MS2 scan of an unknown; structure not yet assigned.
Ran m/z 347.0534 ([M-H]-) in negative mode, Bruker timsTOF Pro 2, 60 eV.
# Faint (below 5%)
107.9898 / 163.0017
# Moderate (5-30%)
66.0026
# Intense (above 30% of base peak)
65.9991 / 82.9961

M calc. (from [M-H]-): 347.0534 + 1.0073 = 348.0607 Da
Tolerance 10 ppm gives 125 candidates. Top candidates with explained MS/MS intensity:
C8H9F5N6O4 +0.4 ppm, 100%
C16H16N2O3S2 +1.3 ppm, 100%
C9H14F2N2O10 -2.8 ppm, 100%
C8H9F5N6O4 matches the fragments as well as C16H16N2O3S2; still, the formula is C16H16N2O3S2 (+1.3 ppm, RDBE 10).
Subformula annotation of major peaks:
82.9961 C4H3S-, loss of C12H12N2O3S
65.9991 C3NO-, loss of C13H15NO2S2
Substructures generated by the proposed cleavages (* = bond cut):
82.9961 *c1cccs1
65.9991 *c1cnc(*)o1
These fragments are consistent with 4-methanesulfonyl-2-methyl-N-{[5-(thiophen-2-yl)-1,3-oxazol-2-yl]methyl}aniline, C16H16N2O3S2 (Cc1cc(S(C)(=O)=O)ccc1NCc1ncc(-c2cccs2)o1).
